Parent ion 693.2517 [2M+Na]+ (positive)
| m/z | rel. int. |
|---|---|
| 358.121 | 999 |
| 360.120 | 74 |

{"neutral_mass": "335.1304", "formula": "C16H21N3O3S", "instrument": "Bruker timsTOF Pro 2", "collision_energy": "40 eV", "ccs": "254.4"}
